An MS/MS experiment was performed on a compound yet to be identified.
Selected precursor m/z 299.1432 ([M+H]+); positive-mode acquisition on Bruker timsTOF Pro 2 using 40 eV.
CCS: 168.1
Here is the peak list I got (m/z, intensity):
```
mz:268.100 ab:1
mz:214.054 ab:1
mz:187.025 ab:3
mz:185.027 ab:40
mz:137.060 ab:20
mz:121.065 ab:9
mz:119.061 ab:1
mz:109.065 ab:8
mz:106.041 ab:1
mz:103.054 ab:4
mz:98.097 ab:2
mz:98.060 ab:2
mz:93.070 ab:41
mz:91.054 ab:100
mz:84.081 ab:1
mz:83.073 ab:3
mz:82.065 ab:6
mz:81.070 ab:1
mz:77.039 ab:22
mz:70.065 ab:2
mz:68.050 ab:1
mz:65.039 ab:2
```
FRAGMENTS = 185.027 C8H9O3S+; 121.065 C8H9O+; 109.065 C7H9O+; 103.054 C8H7+; 93.070 C7H9+; 91.054 C7H7+; 82.065 C5H8N+; 77.039 C6H5+
FORMULA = C14H22N2O3S
GROUPS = methoxy, secondary amine, sulfonamide, benzene ring, piperidine
NAME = 1-(2-methoxy-5-methylbenzenesulfonyl)-N-methylpiperidin-3-amine
SMILES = CNC1CCCN(S(=O)(=O)c2cc(C)ccc2OC)C1
